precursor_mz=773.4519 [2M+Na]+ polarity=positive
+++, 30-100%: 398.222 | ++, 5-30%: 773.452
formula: C21H30FN3O2
fragments: 398.222 C21H30FN3NaO2+
instrument: Bruker timsTOF Pro 2
collision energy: 20 eV
ccs: 270.6
